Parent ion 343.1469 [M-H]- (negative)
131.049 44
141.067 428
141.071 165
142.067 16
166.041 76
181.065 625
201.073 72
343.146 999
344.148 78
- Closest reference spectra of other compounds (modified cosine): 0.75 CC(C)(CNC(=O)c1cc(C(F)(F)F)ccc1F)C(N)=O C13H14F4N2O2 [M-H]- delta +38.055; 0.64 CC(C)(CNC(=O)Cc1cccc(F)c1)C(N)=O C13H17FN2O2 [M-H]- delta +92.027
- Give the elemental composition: C19H21FN2O3
- SMILES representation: COc1ccc(-c2ccc(C(=O)NCC(C)(C)C(N)=O)c(F)c2)cc1
- Instrument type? Bruker timsTOF Pro 2
- Which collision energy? 20/40/60 eV combined
- CCS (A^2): 192.7
